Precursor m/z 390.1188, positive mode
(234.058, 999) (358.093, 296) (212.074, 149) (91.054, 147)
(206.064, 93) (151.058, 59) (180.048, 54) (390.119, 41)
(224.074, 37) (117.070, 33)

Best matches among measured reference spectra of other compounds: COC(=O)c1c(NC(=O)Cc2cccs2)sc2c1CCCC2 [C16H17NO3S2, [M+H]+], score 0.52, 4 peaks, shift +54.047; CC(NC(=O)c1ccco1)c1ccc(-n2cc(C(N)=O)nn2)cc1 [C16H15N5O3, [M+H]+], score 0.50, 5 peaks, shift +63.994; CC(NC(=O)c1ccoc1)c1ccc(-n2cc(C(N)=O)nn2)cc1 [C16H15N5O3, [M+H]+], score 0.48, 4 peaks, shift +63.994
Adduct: [M+H]+
Neutral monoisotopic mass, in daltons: 389.1119
Candidate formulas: C20H23NO3S2 (-1.1 ppm), C15H24ClN5OS2 (+1.1 ppm), C14H24N5O2PS2 (+1.6 ppm), C20H21ClFN3S (-3.5 ppm), C20H20FNO4S (+4.7 ppm); 68 CHNOPSFCl formulas within 5 ppm
Composition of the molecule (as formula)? C20H23NO3S2
Does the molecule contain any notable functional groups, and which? ester, amide, methoxy, thioether, benzene ring, thiophene
What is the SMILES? COC(=O)c1c(NC(=O)C(C)SCc2ccccc2)sc2c1CCCC2
MS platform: Orbitrap ID-X
Collision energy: NCE 20
